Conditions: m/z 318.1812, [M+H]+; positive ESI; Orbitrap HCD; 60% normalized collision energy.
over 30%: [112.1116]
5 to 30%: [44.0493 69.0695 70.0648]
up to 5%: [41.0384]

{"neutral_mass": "317.1739", "precursor_ion": "C17H24N3O3+", "fragments": "112.1116 C7H14N+; 70.0648 C4H8N+; 69.0695 C5H9+; 44.0493 C2H6N+", "formula": "C17H23N3O3", "smiles": "COc1ccc(-c2noc(CN3CCC(C)CC3)n2)cc1OC"}
